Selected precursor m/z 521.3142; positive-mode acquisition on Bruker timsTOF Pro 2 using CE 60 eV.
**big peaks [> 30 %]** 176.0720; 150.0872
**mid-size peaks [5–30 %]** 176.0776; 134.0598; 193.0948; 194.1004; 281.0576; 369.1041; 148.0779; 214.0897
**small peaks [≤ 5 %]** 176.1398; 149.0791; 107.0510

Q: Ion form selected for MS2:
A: [2M+H]+
Q: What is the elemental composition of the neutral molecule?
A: C15H20N2O2
Q: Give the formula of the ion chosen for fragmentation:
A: C30H41N4O4+
Q: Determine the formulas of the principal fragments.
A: 214.0897 C13H12NO2+, 176.0720 C10H10NO2+, 148.0779 C9H10NO+
Q: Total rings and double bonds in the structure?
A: 7
Q: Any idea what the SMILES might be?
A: CC(=O)Nc1cccc(C(=O)NC2(C)CCC2)c1C
